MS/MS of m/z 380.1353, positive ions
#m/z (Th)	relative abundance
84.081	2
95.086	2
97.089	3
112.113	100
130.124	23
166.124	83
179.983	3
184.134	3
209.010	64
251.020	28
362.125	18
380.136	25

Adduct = [M+H]+
Candidate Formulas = C13H22ClF4N3O3 (-1.5 ppm), C16H21ClF3N3O2 (+1.5 ppm), C12H19F6N5S (+3.9 ppm), C9H20F3N7O4S (+8.1 ppm); 112 CHNOPSFCl formulas within 10 ppm
Formula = C16H21ClF3N3O2
Fragments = 362.125 C16H20ClF3N3O+; 251.020 C9H7ClF3N2O+; 209.010 C7H5ClF3N2+; 179.983 C6H2ClF3N+; 130.124 C7H16NO+; 112.113 C7H14N+
Neutral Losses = H2O (water) to 362.125
Groups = amide; alcohol; pyridine; pyrrolidine; trifluoromethyl; aryl chloride
Smiles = CC(C)(O)C1CCCN1C(=O)CCNc1ncc(C(F)(F)F)cc1Cl
Instrument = Bruker timsTOF Pro 2
Collision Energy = 20/40/60 eV combined
Ccs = 185.2
